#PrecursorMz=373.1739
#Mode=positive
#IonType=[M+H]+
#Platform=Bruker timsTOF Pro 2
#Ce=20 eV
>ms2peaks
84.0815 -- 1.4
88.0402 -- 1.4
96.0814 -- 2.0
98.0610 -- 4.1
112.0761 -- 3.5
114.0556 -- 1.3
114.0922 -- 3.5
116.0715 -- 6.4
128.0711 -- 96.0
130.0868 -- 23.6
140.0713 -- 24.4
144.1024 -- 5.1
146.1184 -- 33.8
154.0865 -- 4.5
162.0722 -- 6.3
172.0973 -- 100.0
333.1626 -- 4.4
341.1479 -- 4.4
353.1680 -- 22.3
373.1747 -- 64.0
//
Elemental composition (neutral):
C18H23F3N2O3
Key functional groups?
methoxy, urea, benzene ring, morpholine, trifluoromethyl
Structure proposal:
COCC1CN(C(=O)NC2CC2c2ccccc2C(F)(F)F)CC(C)O1
